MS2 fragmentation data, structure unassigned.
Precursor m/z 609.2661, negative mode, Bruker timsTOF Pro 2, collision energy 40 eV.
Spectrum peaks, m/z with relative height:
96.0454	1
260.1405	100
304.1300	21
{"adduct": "[2M-H]-", "neutral_mass": "305.1376", "precursor_ion": "C30H37N6O8-", "fragments": "304.1300 C15H18N3O4-, 260.1405 C14H18N3O2-", "formula": "C15H19N3O4", "rdbe": "8", "groups": "carboxylic acid; amide; furan; pyrazole", "smiles": "Cc1nn(C)c(C)c1C(C)C(=O)NCc1ccc(C(=O)O)o1", "name": "5-{[2-(1,3,5-trimethyl-1H-pyrazol-4-yl)propanamido]methyl}furan-2-carboxylic acid"}
